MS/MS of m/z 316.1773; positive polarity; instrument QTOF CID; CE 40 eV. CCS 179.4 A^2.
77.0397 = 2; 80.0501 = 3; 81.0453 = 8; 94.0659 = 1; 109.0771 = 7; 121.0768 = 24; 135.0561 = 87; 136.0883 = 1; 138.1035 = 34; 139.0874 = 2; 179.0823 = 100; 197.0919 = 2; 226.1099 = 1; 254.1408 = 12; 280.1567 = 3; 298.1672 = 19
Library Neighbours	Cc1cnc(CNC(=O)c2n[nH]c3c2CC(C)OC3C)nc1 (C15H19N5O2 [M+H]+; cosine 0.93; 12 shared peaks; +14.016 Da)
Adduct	[M+H]+
Neutral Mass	315.1695
Formula	C16H21N5O2
Fragments	298.1672 C16H20N5O+, 254.1408 C14H16N5+, 179.0823 C9H11N2O2+, 138.1035 C7H12N3+, 135.0561 C7H7N2O+, 121.0768 C7H9N2+, 109.0771 C6H9N2+, 81.0453 C4H5N2+
Groups	amide; pyrazole; pyrimidine
Smiles	Cc1cc(C)nc(CNC(=O)c2n[nH]c3c2CC(C)OC3C)n1
